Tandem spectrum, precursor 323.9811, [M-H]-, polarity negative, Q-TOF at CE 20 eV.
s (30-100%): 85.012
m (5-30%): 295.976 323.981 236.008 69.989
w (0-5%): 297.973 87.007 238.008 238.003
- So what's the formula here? C12H12BrN3OS
- Please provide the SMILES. O=C(Nc1ccc(Br)c(C)c1)c1snnc1CC
- Which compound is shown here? N-(4-bromo-3-methylphenyl)-4-ethyl-1,2,3-thiadiazole-5-carboxamide
